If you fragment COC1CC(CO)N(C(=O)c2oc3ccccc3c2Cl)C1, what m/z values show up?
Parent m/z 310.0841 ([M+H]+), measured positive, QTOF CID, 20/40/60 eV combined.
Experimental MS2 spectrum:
peaks <- data.frame(mz = c(82.0657, 114.0918, 122.9999, 178.9900, 196.0162, 252.0428, 278.0584, 292.0737, 310.0845),
  intensity = c(0.06, 0.06, 0.64, 1.00, 0.02, 0.03, 0.08, 0.05, 0.28),
  ion = c("C5H8N+", "C6H12NO+", "C7H4Cl+", "C9H4ClO2+", "C9H7ClNO2+", "C12H11ClNO3+", "C14H13ClNO3+", "C15H15ClNO3+", "C15H17ClNO4+"))
Collision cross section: 168.4
